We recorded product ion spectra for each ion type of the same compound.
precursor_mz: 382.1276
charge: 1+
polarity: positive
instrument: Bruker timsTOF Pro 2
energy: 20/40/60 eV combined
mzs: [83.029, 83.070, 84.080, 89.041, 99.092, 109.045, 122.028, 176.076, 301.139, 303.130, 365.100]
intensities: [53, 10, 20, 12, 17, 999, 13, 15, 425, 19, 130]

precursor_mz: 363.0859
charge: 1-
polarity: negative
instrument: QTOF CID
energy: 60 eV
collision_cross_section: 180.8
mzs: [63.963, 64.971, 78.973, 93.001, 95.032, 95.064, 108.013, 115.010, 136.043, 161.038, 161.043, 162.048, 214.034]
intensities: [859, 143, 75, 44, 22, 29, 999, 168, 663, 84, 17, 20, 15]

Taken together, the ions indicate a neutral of 364.0938 from 382.1276 as [M+NH4]+; 364.0932 from 363.0859 as [M-H]-.
{"formula": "C14H21FN2O4S2", "fragments": "from the [M-H]- precursor, 136.043 C4H10NO2S-; 115.010 C4H5NOS-; 108.013 C2H6NO2S-; 64.971 HO2S-; 63.963 O2S-", "smiles": "CCS(=O)(=O)N1CCC(NS(=O)(=O)Cc2ccc(F)cc2)CC1", "name": "N-[1-(ethanesulfonyl)piperidin-4-yl]-1-(4-fluorophenyl)methanesulfonamide"}
